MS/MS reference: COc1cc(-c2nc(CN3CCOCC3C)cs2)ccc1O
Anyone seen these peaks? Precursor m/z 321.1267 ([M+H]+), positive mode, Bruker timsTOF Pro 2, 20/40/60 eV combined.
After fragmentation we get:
data = [(220.0440,100,"C11H10NO2S+"),(321.1272,42,"C16H21N2O3S+"),(150.0557,23),(135.0323,6),(70.9956,4),(188.0175,3,"C10H6NOS+"),(205.0201,2,"C10H7NO2S+")]
